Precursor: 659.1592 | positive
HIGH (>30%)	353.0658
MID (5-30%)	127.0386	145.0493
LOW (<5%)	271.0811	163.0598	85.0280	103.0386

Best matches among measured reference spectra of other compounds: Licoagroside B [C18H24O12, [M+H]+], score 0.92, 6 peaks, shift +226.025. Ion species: [M+H]+. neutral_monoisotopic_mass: 658.1534. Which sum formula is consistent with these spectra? C31H30O16. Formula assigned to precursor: C31H31O16+. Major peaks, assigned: 353.0658 C19H13O7+; 271.0811 C12H15O7+; 145.0493 C6H9O4+; 127.0386 C6H7O3+. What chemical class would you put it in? Coumarin glycosides. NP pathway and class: Shikimates and Phenylpropanoids / Coumarins. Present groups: carboxylic acid; ester; alcohol; methoxy; glycoside; benzene ring. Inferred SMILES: COc1cc2cc(Oc3ccc4ccc(=O)oc4c3)c(=O)oc2cc1OC1OC(COC(=O)CC(C)(O)CC(=O)O)C(O)C(O)C1O. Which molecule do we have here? HY-N8128. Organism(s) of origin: Wikstroemia retusa, Wikstroemia canescens, Ruta corsica, among others. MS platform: Orbitrap ID-X. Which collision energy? NCE 20%.
